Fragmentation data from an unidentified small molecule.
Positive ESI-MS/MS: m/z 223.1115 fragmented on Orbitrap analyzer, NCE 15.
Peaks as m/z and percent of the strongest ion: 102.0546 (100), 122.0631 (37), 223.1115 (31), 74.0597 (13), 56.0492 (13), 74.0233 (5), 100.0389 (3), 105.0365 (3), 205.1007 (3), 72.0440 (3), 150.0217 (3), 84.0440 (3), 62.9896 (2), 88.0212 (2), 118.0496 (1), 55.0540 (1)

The [M+H]+ assignment implies a neutral mass of 223.1115 - 1.0073 = 222.1042 Da.
The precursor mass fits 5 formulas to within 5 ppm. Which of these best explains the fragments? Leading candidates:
C6H12F2N6O +0.7 ppm, 20%
C16H14O -1.1 ppm, 2%
C8H18N2O3S +1.8 ppm, 100%
C8H16ClFN4 -2.4 ppm, 8%
C11H14F4 +4.8 ppm, 1%
With C8H18N2O3S, the peak at m/z 102.0546 becomes C4H8NO2+; with C6H12F2N6O it stays unassigned.
Scoring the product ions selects C8H18N2O3S (mass error +1.8 ppm, RDBE 1).
My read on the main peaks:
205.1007 C8H17N2O2S+, loss of water (H2O)
122.0631 C4H12NOS+, loss of C4H7NO2
105.0365 C4H9OS+, loss of C4H10N2O2
102.0546 C4H8NO2+, loss of C4H11NOS
100.0389 C4H6NO2+, loss of C4H13NOS
74.0597 C3H8NO+, loss of C5H11NO2S
74.0233 C2H4NO2+, loss of C6H15NOS
56.0492 C3H6N+, loss of C5H13NO3S
Bond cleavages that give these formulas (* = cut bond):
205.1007 *C(=O)C(N)CCS(=N)(=O)CCCC
122.0631 *S(=N)(=O)CCCC
102.0546 *CCC(N)C(=O)O
100.0389 *CCC(N)C(=O)O
Our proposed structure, CCCCS(=N)(=O)CCC(N)C(=O)O, matches the formula C8H18N2O3S.
